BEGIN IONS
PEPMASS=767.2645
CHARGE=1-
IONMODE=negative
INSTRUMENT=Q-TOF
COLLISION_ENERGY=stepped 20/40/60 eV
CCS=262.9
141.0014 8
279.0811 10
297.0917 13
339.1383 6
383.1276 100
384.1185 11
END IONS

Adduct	[2M-H]-
Formula	C17H24N2O6S
Precursor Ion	C34H47N4O12S2-
Smiles	CC(C)OC1CCN(C(=O)CNS(=O)(=O)c2ccc(C(=O)O)cc2)CC1
